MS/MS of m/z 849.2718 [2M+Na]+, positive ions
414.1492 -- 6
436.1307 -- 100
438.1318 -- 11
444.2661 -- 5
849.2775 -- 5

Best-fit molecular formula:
C21H23N3O4S
Double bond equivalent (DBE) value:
12
Which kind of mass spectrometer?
Bruker timsTOF Pro 2
CE:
stepped 20/40/60 eV
Collision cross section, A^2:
289.0
